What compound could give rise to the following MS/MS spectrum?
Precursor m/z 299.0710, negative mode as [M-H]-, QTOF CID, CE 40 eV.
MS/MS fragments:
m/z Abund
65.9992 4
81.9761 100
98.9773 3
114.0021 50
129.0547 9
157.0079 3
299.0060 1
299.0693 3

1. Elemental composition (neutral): C12H16N2O5S
2. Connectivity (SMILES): COc1cc(C(=O)NCC2(C(=O)O)CCOCC2)sn1
